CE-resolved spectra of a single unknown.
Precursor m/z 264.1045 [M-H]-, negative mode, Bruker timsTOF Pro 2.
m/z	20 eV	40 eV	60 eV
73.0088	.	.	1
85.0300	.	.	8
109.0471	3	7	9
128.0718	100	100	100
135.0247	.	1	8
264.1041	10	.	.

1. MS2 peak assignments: 128.0718 C6H10NO2-
2. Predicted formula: C14H16FNO3
3. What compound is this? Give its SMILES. CC1(C(=O)O)CCN(C(=O)Cc2ccc(F)cc2)C1
